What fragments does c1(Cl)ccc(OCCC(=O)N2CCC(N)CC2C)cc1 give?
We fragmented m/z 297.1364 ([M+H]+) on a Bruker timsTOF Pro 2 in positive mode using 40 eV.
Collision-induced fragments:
77.038	24	C6H5+
81.068	7	C6H9+
98.096	100	C6H12N+
110.998	5	C6H4Cl+
113.016	16	C6H6Cl+
139.007	16
140.963	4
141.010	66	C7H6ClO+
152.106	5	C9H14NO+
183.022	23
